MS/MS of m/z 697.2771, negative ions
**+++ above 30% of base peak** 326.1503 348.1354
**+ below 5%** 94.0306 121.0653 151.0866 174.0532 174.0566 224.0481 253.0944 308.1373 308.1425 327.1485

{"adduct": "[2M-H]-", "formula": "C20H19N3O3", "fragments": "348.1354 C20H18N3O3-", "smiles": "c1ccc(C)c(C)c1Oc1cc(CNC(=O)c2cc[nH]c(=O)c2)ccn1", "instrument": "Bruker timsTOF Pro 2", "collision_energy": "stepped 20/40/60 eV", "ccs": "253.7"}
